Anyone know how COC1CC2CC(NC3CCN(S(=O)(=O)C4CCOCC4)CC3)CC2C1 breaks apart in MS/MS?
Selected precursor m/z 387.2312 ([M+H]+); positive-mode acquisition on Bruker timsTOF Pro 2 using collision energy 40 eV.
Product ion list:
79.055	22
84.082	11
85.065	8
96.081	12
98.097	15
107.086	27
113.108	4
124.113	5
129.049	5
147.059	6
168.139	28
208.170	4
237.197	5
249.128	16
355.206	37
387.233	100
Ion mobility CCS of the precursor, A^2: 187.2
